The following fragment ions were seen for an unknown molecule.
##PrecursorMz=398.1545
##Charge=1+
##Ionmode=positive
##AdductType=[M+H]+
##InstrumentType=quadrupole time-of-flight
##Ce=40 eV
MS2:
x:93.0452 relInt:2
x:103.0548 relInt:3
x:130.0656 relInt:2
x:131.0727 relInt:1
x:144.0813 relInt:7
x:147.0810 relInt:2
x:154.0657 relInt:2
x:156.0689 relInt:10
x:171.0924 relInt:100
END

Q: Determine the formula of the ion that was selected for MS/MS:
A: C21H24N3O3S+
Q: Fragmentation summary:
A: 171.0924 C11H11N2+; 103.0548 C8H7+
Q: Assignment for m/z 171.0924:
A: C11H11N2+
Q: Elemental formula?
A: C21H23N3O3S
Q: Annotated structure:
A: CC(NS(=O)(=O)CCc1ccc2c(c1)CCO2)c1ccccc1-n1cccn1
